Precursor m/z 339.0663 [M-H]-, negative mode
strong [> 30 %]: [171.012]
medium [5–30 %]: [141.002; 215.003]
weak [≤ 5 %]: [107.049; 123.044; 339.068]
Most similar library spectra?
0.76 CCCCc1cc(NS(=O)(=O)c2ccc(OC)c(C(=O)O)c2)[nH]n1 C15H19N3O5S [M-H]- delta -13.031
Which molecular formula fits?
C14H16N2O6S
Assign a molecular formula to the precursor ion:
C14H15N2O6S-
Fragment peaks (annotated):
215.003 C8H7O5S-, 171.012 C7H7O3S-, 141.002 C6H5O2S-
Canonical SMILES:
CCc1noc(C)c1NS(=O)(=O)c1ccc(OC)c(C(=O)O)c1
Which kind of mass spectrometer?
Bruker timsTOF Pro 2
CE:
20 eV
Collision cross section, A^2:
189.0
